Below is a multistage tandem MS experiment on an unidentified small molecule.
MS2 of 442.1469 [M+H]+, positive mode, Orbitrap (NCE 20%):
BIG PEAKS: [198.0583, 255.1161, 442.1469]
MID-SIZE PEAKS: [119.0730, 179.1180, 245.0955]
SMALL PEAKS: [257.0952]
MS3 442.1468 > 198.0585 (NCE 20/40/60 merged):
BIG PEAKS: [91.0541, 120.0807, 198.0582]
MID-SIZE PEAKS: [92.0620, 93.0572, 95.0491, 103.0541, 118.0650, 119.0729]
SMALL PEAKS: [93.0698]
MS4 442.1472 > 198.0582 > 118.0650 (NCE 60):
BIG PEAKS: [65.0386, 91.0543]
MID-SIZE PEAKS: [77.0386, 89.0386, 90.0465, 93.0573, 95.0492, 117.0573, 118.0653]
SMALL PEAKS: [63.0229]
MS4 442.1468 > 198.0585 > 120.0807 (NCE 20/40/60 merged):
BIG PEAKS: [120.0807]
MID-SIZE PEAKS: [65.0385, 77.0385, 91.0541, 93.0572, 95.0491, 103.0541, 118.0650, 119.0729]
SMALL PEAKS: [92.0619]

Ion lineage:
C19H28N3O5S2+ -(C10H16N2O3S)-> C9H12NO2S+ -(CH4O2S)-> C8H8N+
C19H28N3O5S2+ -(C10H16N2O3S)-> C9H12NO2S+ -(CH2O2S)-> C8H10N+
FORMULA	C19H27N3O5S2
CLASS	Benzene and substituted derivatives / Sulfanilides
NAME	Dofetilide
SMILES	CN(CCOc1ccc(NS(C)(=O)=O)cc1)CCc1ccc(NS(C)(=O)=O)cc1
